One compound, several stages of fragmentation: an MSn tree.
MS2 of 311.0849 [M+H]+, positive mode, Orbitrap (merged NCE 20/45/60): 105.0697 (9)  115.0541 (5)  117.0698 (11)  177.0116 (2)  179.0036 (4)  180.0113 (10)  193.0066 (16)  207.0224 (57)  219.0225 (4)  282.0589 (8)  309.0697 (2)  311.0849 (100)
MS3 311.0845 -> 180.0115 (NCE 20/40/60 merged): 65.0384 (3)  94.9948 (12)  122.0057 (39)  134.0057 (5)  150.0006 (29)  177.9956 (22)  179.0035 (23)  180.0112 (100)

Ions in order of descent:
C17H15N2O2S+ -(C9H9N)-> C8H6NO2S+
Formula: C17H14N2O2S
Smiles: c1ccc2c(c1)CCN(c1nc3cc4c(cc3s1)OCO4)C2
